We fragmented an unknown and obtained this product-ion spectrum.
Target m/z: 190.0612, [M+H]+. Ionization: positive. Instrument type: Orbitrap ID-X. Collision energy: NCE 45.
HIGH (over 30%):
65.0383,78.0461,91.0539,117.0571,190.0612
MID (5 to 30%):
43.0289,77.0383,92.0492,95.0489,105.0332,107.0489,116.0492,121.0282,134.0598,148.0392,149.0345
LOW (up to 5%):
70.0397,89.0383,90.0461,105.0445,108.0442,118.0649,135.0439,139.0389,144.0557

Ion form [M+H]+; neutral M computed as 190.0612 - 1.0073 = 189.0539.
Formula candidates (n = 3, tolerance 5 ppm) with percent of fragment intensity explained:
C9H7N3O2 +0.5 ppm, 99%
C6H11ClF3N +3.8 ppm, 0%
C4H10F3N3S -4.4 ppm, 57%
m/z 105.0332 -> C7H5O+ (from C9H7N3O2); no match within C4H10F3N3S.
Best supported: C9H7N3O2, mass error +0.5 ppm, RDBE 8.
Key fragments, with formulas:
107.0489 C7H7O+, loss of C2HN3O
105.0332 C7H5O+, loss of C2H3N3O; benzoyl
95.0489 C6H7O+, loss of C3HN3O
78.0461 C6H6+, loss of C3H2N3O2
77.0383 C6H5+, loss of C3H3N3O2; phenyl
Parts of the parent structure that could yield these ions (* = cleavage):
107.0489 *C(=O)c1ccc(*)cc1
105.0332 *C(=O)c1ccc(*)cc1
78.0461 *c1ccc(*)cc1
77.0383 *c1ccc(*)cc1
We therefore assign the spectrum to C(=O)(O)c1ccc(-n2ccnn2)cc1, a compound of formula C9H7N3O2.
